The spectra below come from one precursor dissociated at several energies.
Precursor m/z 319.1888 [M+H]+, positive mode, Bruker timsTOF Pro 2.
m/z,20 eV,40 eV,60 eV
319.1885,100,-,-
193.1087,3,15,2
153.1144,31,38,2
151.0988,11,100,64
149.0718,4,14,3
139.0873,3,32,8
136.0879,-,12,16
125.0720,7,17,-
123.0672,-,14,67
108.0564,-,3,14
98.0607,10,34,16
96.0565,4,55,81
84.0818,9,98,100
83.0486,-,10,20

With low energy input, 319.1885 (C15H23N6O2+) is the prominent product ion; with high energy input, 84.0818 (C5H10N+) is.
1. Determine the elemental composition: C15H22N6O2
2. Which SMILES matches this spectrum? Cc1nn(C)c(C)c1OCC(=O)N1CCCCC1c1nc[nH]n1
3. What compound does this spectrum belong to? 1-[2-(1H-1,2,4-triazol-3-yl)piperidin-1-yl]-2-[(1,3,5-trimethyl-1H-pyrazol-4-yl)oxy]ethan-1-one
